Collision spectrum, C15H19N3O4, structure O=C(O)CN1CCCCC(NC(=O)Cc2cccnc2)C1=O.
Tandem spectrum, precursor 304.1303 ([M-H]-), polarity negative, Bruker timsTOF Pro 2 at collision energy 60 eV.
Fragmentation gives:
92.050;100% | 118.030;33% | 119.058;9%
CCS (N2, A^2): 172.3
